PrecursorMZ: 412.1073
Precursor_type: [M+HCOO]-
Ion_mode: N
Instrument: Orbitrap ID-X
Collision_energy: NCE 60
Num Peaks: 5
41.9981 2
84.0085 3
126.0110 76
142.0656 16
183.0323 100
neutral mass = 367.1088
formula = C20H18ClN3O2
precursor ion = C21H19ClN3O4-
fragments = 183.0323 C8H8ClN2O-; 142.0656 C10H8N-; 126.0110 C6H5ClN-
groups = amide, benzene ring, pyridine, aryl chloride
smiles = O=C(CCc1ccc2ccccc2n1)NCC(=O)Nc1ccc(Cl)cc1
name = N-{[(4-chlorophenyl)carbamoyl]methyl}-3-(quinolin-2-yl)propanamide
